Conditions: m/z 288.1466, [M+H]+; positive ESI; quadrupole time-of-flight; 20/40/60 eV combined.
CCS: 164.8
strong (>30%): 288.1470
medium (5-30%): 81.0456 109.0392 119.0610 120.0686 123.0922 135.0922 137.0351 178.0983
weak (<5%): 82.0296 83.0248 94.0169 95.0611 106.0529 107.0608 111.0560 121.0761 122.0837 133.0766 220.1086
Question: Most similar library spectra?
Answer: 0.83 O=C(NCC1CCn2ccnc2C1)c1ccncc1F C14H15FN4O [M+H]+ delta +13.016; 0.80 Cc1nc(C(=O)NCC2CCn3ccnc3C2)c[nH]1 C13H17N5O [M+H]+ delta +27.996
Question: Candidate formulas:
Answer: C8H23Cl2N7 (+0.4 ppm), C12H22N3O3P (-1.9 ppm), C14H17N5O2 (+3.8 ppm), C9H17F4N5O (+8.4 ppm), C9H15F2N9 (-8.8 ppm); 19 CHNOPSFCl formulas within 10 ppm
Question: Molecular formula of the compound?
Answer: C14H17N5O2
Question: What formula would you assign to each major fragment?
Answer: 178.0983 C9H12N3O+; 137.0351 C6H5N2O2+; 135.0922 C8H11N2+; 123.0922 C7H11N2+; 120.0686 C7H8N2+; 119.0610 C7H7N2+; 109.0392 C5H5N2O+; 81.0456 C4H5N2+
Question: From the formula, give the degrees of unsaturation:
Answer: 9
Question: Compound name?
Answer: 3-[3-(1H-imidazol-2-yl)piperidine-1-carbonyl]-6-methoxypyridazine
Question: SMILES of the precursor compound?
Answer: COc1ccc(C(=O)N2CCCC(c3ncc[nH]3)C2)nn1
